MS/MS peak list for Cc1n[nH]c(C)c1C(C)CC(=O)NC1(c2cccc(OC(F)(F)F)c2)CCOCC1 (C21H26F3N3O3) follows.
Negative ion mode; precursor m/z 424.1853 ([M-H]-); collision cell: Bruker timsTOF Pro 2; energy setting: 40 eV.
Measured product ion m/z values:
High (>30%) | 84.991 [CF3O-], 121.077 [C7H9N2-], 175.038 [C8H6F3O-], 175.077 [C11H11O2-], 302.101 [C14H15F3NO3-]
Mid (5-30%) | 132.045 [C8H6NO-], 145.066 [C10H9O-], 147.080 [C10H11O-], 174.092 [C11H12NO-], 216.106, 232.145 [C13H18N3O-], 424.184 [C21H25F3N3O3-]
